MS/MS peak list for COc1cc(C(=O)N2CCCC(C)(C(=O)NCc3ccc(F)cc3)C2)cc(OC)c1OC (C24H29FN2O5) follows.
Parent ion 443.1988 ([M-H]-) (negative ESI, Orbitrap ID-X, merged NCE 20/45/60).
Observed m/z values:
67.0295 <20>, 208.0602 <20> "C10H10NO4-", 261.0996 <18> "C14H15NO4-", 276.1227 <34> "C15H18NO4-", 292.1544 <23> "C16H22NO4-", 305.0253 <36>, 307.0227 <71>, 443.1973 <100> "C24H28FN2O5-"
